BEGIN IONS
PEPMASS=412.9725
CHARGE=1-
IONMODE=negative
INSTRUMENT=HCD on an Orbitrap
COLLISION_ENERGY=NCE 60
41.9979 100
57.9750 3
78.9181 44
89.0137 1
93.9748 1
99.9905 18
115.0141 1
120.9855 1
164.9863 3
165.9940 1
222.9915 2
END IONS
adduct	[M-H]-
formula	C14H12BrFN4O3S
precursor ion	C14H11BrFN4O3S-
groups	amide, methoxy, carbamate, thioether, benzene ring, pyrimidine, aryl fluoride
smiles	COC(=O)NNC(=O)c1nc(SCc2ccc(F)cc2)ncc1Br
